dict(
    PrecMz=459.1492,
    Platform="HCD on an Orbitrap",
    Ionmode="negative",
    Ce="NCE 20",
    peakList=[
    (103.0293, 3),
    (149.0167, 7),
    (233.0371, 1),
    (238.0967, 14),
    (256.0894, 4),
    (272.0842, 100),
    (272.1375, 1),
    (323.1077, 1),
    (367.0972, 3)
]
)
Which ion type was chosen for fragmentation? [M-H]-. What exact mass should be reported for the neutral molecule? 460.1569. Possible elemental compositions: C25H24N4O3S (-0.9 ppm), C18H21FN10O2S (+2.4 ppm), C26H25N2O4P (+2.8 ppm), C13H27F2N8O4PS (-3.7 ppm), C23H31Cl2FO4 (-4.1 ppm); 145 CHNOPSFCl formulas within 5 ppm. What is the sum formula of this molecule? C25H24N4O3S. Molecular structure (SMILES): c1(OC)ccc(N2C(=O)C(CC(=O)Nc3cccc(C)c3)N(Cc3ccncc3)C2=S)cc1. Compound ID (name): 2-[1-(4-methoxyphenyl)-5-oxo-3-(4-pyridinylmethyl)-2-thioxo-4-imidazolidinyl]-N-(3-methylphenyl)acetamide.
